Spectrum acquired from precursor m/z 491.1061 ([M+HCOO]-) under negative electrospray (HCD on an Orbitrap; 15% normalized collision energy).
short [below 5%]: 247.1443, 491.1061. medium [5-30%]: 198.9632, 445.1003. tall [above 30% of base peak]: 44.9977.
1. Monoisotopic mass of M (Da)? 446.1082
2. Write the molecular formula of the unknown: C20H22N4O4S2
3. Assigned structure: COc1cccc(CNC(=O)C2CCCN(S(=O)(=O)c3cccc4nsnc34)C2)c1
4. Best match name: 1-(2,1,3-benzothiadiazol-4-ylsulfonyl)-N-(3-methoxybenzyl)-3-piperidinecarboxamide
